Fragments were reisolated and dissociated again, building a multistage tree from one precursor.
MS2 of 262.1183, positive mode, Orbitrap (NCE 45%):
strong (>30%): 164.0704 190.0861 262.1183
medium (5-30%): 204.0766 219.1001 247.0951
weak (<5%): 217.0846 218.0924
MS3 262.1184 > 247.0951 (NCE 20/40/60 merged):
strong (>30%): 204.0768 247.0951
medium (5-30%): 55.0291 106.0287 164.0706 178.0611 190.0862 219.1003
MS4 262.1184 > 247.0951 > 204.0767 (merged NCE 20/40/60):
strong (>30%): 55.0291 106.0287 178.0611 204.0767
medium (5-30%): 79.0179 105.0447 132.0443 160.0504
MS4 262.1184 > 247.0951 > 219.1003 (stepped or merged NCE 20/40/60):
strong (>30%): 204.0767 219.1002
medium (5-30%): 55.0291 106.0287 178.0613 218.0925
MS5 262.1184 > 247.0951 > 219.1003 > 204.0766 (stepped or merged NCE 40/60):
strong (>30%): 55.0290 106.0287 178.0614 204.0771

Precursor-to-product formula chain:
C13H16N3O3+ -(CH3)-> C12H13N3O3+ -(C2H3O)-> C10H10N3O2+
C13H16N3O3+ -(CH3)-> C12H13N3O3+ -(CO)-> C11H13N3O2+ -(CH3)-> C10H10N3O2+
{"adduct": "[M+H]+", "formula": "C13H15N3O3", "name": "3-(3,5-dimethoxyphenyl)-5H,6H,8H-[1,2,4]triazolo[3,4-c][1,4]oxazine", "smiles": "COc1cc(OC)cc(-c2nnc3n2CCOC3)c1"}
